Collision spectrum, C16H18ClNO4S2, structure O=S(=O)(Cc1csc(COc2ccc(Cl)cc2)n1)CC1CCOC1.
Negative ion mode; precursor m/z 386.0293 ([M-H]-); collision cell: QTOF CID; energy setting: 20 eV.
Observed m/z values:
INTENSE (above 30% of base peak): 149.0278; 386.0280
MODERATE (5-30%): 107.9910; 126.9943; 235.9960; 258.0241; 259.0354; 286.0872; 350.0526
FAINT (below 5%): 194.0637; 218.0080; 301.9710
